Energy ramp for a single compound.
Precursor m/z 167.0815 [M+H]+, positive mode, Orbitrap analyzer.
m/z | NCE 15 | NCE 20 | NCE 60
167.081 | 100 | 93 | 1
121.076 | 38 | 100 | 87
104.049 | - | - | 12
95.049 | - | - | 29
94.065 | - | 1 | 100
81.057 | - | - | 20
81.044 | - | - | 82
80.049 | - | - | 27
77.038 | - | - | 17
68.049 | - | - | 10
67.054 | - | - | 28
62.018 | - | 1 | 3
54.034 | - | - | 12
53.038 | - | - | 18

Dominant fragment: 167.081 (C8H11N2O2+) at low energy, 94.065 (C6H8N+) at high energy.
Top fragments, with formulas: 121.076 C7H9N2+, 104.049 C7H6N+, 94.065 C6H8N+, 81.044 C4H5N2+, 80.049 C5H6N+, 67.054 C5H7+, 53.038 C4H5+
Formula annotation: C8H10N2O2
Canonical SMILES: O=C(O)C1CCc2cn[nH]c2C1
